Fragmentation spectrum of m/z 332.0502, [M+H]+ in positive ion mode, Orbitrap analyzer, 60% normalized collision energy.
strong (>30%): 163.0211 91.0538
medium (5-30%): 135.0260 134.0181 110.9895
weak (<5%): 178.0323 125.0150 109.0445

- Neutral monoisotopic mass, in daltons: 331.0434
- Ion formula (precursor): C17H15ClNO2S+
- Propose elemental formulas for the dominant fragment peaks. 163.0211 C9H7OS+; 135.0260 C8H7S+; 134.0181 C8H6S+; 91.0538 C7H7+
- What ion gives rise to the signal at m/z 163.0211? C9H7OS+
- How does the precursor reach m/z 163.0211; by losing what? C8H8ClNO
- Are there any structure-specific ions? 91.0538 = benzyl/tropylium
- Neutral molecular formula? C17H14ClNO2S
- What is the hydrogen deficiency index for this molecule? 11
- Which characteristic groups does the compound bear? amide; benzene ring; furan; thiophene; aryl chloride
- Canonical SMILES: O=C(Cc1ccccc1Cl)NCc1ccc(-c2cccs2)o1
